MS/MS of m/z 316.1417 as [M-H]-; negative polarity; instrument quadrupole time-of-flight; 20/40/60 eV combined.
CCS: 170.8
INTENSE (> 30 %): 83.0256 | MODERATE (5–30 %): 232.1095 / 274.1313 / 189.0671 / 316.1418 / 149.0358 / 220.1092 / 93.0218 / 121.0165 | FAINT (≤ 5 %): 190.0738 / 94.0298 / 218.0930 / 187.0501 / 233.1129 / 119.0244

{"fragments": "274.1313 C13H16N5O2-; 232.1095 C12H14N3O2-; 83.0256 C3H3N2O-", "formula": "C15H19N5O3", "smiles": "Cc1nc(CN(C)C2CCN(C(=O)c3ccc(O)nc3)C2)no1"}
